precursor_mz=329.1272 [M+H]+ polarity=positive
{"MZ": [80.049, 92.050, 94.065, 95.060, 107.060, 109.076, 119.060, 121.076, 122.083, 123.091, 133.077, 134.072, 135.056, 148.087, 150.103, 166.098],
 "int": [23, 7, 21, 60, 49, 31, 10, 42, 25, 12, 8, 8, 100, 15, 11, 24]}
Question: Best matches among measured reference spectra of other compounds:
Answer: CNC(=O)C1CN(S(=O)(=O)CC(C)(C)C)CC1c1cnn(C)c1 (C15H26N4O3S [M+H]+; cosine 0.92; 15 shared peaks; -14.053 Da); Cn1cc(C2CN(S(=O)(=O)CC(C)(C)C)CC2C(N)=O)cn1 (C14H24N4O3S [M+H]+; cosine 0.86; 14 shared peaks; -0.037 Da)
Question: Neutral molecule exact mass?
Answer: 328.1205
Question: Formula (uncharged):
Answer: C13H20N4O4S
Question: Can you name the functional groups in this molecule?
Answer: amide; sulfonamide; pyrrolidine; pyrazole
Question: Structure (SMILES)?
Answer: CNC(=O)C1CN(S(=O)(=O)C2COC2)CC1c1cnn(C)c1
Question: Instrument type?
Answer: Bruker timsTOF Pro 2
Question: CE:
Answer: 60 eV
Question: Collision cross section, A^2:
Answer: 178.9
